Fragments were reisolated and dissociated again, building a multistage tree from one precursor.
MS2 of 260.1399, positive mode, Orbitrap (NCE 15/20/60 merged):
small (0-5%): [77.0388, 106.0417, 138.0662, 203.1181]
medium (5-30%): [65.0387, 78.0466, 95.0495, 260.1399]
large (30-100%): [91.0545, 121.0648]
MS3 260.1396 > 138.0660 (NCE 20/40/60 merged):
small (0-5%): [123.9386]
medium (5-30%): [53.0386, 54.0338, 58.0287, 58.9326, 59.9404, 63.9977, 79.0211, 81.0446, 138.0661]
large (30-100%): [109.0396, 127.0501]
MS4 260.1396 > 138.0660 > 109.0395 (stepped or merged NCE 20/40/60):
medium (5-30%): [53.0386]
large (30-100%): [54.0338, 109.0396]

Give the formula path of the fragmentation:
C14H18N3O2+ -(C8H10O)-> C6H8N3O+ -(CH3N)-> C5H5N2O+
Adduct: [M+H]+. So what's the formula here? C14H17N3O2. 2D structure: COc1cccc(CN(C)C(=O)c2[nH]ncc2C)c1.
